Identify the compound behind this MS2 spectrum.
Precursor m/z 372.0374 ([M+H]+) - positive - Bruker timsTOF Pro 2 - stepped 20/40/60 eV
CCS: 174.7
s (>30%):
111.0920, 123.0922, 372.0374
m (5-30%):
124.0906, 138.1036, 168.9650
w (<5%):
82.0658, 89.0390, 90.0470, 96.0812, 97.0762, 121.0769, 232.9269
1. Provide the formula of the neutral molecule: C14H18BrN3O2S
2. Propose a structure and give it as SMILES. Cc1nn(C)c(C)c1CNS(=O)(=O)c1cccc(Br)c1C
